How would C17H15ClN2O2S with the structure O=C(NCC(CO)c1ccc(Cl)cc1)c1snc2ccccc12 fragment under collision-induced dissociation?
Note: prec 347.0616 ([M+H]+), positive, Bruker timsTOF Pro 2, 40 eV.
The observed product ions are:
'109.011': 4, '110.098': 3, '116.063': 2 (C9H8+), '125.016': 5 (C7H6Cl+), '134.006': 3 (C7H4NS+), '136.022': 100 (C7H6NS+), '151.032': 5 (C7H7N2S+), '162.001': 29 (C8H4NOS+)
CCS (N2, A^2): 178.2
